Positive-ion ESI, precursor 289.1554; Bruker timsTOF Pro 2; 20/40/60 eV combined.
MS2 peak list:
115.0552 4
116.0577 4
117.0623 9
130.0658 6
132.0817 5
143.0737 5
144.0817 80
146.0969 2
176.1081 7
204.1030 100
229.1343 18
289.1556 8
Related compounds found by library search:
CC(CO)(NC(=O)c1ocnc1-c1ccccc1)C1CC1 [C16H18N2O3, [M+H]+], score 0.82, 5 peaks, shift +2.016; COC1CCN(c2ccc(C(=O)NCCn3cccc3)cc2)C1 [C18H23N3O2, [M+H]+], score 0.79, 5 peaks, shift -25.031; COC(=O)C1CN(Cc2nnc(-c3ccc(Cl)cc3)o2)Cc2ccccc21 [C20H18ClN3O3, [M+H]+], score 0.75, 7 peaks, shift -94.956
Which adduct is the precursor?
[M+H]+
Which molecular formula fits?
C16H20N2O3
Product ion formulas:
229.1343 C14H17N2O+, 204.1030 C12H14NO2+, 176.1081 C11H14NO+, 144.0817 C10H10N+, 143.0737 C10H9N+, 132.0817 C9H10N+, 130.0658 C9H8N+, 115.0552 C9H7+
Which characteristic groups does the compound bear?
ester; amide; methoxy; aniline nitrogen; benzene ring
Proposed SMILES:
COC(=O)C1CCN(CC(=O)NC2CC2)c2ccccc21
